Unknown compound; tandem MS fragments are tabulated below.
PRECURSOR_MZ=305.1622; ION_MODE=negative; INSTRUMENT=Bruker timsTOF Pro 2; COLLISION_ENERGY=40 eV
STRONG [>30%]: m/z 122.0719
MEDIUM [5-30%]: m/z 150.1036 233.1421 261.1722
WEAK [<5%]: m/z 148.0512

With [M-H]- as the ion type, we get M = 305.1622 + 1.0073 = 306.1695.
16 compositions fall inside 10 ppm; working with C15H22N4O3 (+0.9 ppm; RDBE 7).
Annotated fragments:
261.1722 C14H21N4O-, loss of carbon dioxide (CO2)
233.1421 C12H17N4O-, loss of C3H4O2
150.1036 C8H12N3-, loss of C7H9NO3
122.0719 C6H8N3-, loss of C9H13NO3
These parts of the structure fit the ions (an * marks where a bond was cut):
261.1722 *C1CCC(C(=O)Nc2cc(C3CC3)n(CC)n2)CN1
150.1036 *Nc1cc(C2CC2)n(CC)n1
122.0719 *Nc1cc(C2CC2)n(*)n1
The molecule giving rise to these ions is CCn1nc(NC(=O)C2CCC(C(=O)O)NC2)cc1C1CC1 (C15H22N4O3).
